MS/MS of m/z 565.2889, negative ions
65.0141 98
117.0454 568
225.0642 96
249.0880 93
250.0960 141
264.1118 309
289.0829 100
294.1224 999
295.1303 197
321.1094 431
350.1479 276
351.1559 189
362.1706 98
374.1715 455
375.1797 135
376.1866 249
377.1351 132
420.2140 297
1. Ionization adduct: [M-H]-
2. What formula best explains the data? C28H38N8O5
3. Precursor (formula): C28H37N8O5-
4. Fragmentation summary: 420.2140 C22H26N7O2-, 377.1351 C19H17N6O3-, 351.1559 C18H19N6O2-, 321.1094 C16H13N6O2-, 117.0454 C7H5N2-, 65.0141 C3HN2-
5. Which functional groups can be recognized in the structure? amide; urea; benzene ring; morpholine; pyrazole; pyrimidine
6. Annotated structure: CC1CN(C(=O)Nc2ccc(-c3nc(N4CCOCC4)c4cnn(CCCCCCC(=O)NO)c4n3)cc2)CCO1
7. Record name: HDACs/mTOR Inhibitor 1
8. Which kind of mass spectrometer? Orbitrap ID-X
9. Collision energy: NCE 60
